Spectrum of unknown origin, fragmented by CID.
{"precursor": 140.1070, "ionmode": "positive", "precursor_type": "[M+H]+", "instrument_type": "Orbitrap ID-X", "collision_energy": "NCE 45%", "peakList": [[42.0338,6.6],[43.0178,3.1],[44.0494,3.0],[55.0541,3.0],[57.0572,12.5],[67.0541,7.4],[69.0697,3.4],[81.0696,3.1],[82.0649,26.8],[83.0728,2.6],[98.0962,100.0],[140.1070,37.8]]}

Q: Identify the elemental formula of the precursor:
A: C8H14NO+
Q: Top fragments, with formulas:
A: 98.0962 C6H12N+, 82.0649 C5H8N+, 57.0572 C3H7N+
Q: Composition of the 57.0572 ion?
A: C3H7N+
Q: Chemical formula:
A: C8H13NO
Q: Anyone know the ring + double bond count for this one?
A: 3
Q: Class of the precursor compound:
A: Tropane alkaloids
Q: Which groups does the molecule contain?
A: ketone, tertiary amine, pyrrolidine
Q: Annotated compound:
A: (1R,5S)-8-methyl-8-azabicyclo[3.2.1]octan-3-one
Q: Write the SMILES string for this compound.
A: O=C1CC2CCC(C1)N2C
Q: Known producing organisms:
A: Hyoscyamus albus, Datura stramonium, Brugmansia arborea, Hyoscyamus niger and others
